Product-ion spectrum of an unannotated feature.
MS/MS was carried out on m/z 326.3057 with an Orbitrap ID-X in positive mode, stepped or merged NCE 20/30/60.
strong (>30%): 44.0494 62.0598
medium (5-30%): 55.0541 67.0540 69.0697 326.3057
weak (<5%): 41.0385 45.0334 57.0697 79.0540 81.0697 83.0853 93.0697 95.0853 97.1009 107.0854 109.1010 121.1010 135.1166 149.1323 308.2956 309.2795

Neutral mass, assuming [M+H]+: 326.3057 - 1.0073 = 325.2984 Da.
Nothing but C20H39NO2 fits inside 5 ppm (+1.1 ppm off, RDBE 2).
Product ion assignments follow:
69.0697 C5H9+, loss of C15H31NO2
67.0540 C5H7+, loss of C15H33NO2
62.0598 C2H8NO+, loss of C18H32O
55.0541 C4H7+, loss of C16H33NO2
44.0494 C2H6N+, loss of C18H34O2
Compound: n-oleoylethanolamine. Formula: C20H39NO2. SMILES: CCCCCCCCC=CCCCCCCCC(=O)NCCO.
